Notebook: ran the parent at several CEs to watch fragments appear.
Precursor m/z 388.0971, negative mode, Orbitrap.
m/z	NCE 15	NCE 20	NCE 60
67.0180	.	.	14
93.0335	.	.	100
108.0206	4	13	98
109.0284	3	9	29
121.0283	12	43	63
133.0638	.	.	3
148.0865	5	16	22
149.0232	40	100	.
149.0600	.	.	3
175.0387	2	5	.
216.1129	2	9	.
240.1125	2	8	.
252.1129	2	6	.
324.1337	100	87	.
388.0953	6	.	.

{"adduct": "[M-H]-", "formula": "C18H19N3O5S", "smiles": "O=S1(=O)N(C)c2ccc(NC(=O)C3Oc4ccccc4OC3C)cc2N1C"}
